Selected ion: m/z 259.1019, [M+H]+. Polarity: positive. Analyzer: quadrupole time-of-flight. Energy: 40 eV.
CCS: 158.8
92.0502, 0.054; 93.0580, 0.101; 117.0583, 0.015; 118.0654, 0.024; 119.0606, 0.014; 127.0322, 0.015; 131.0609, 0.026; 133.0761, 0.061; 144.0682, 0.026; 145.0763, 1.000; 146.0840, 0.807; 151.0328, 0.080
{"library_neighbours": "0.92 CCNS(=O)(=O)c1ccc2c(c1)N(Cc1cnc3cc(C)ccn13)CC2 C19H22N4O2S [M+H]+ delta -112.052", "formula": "C13H14N4S", "rdbe": "9", "groups": "pyridine, imidazole, thiazole", "smiles": "Cc1cnc(NCc2cnc3c(C)cccn23)s1"}
